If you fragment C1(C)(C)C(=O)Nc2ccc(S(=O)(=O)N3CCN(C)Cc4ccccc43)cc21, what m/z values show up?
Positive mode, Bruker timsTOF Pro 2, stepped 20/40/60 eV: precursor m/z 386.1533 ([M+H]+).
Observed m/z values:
(91.055 8)  (117.058 34)  (118.066 72)  (120.081 4)  (130.066 25)  (132.081 7)  (133.078 5)  (134.085 5)  (147.092 14)  (161.108 16)  (162.115 14)  (386.154 100)
